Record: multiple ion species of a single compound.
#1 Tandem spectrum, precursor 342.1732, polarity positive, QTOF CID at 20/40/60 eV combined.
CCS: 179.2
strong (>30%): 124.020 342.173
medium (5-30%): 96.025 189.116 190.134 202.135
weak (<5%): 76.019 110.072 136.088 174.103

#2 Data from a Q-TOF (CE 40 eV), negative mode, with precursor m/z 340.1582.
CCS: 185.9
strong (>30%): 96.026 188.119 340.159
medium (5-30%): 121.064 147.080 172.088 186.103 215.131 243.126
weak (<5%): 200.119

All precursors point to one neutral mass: 341.1659 from 342.1732 as [M+H]+; 341.1655 from 340.1582 as [M-H]-.
Which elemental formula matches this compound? C18H20FN5O. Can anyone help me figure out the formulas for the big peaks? from the [M-H]- precursor, 243.126 C13H15N4O-, 188.119 C11H14N3-, 186.103 C11H12N3-, 121.064 C8H9O-, 96.026 C5H3FN-. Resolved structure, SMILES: O=C(c1ccncc1F)N1CC(c2nc(C3CC3)n[nH]2)C(C2CC2)C1.
